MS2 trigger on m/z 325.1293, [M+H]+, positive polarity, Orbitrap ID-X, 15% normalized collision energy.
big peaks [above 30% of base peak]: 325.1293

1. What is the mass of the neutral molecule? 324.1222
2. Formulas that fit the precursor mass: C17H16N4O3 (-0.7 ppm), C10H21F4N2O3P (-1.8 ppm), C11H21ClF4N2O2 (-2.3 ppm), C11H22Cl2N6O (-3.7 ppm); 26 CHNOPSFCl formulas within 5 ppm
3. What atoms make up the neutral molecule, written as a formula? C17H16N4O3
